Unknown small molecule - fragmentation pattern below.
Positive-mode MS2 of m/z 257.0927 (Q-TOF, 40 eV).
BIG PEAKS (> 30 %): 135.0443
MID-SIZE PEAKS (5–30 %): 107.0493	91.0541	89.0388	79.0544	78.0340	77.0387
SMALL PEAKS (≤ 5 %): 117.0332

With [M+H]+ as the ion type, we get M = 257.0927 - 1.0073 = 256.0854.
Formula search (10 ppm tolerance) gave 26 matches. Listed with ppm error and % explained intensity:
C7H12N8OS -0.2 ppm, 100%
C11H13FN2O4 -2.0 ppm, 100%
C14H12N2O3 +2.5 ppm, 100%
Fragment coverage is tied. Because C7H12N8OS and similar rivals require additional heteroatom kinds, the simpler C14H12N2O3 is chosen (+2.5 ppm; RDBE 10).
The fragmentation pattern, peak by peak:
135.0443 C8H7O2+, loss of C6H6N2O
107.0493 C7H7O+, loss of C7H6N2O2
91.0541 C7H7+, loss of C7H6N2O3; benzyl/tropylium
89.0388 C7H5+, loss of C7H8N2O3
79.0544 C6H7+, loss of C8H6N2O3
78.0340 C5H4N+, loss of C9H9NO3
77.0387 C6H5+, loss of C8H8N2O3; phenyl
The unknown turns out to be 3-{[(pyridin-2-yl)formamido]methyl}benzoic acid; its formula is C14H12N2O3 and its SMILES is O=C(O)c1cccc(CNC(=O)c2ccccn2)c1.
